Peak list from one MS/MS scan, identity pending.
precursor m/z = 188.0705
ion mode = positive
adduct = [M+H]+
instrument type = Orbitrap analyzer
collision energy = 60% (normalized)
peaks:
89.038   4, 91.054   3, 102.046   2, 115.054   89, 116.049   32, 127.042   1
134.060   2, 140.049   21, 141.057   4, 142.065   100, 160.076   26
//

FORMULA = C11H9NO2
GROUPS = carboxylic acid; benzene ring; pyridine
SMILES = Cc1ccc2nc(C(=O)O)ccc2c1
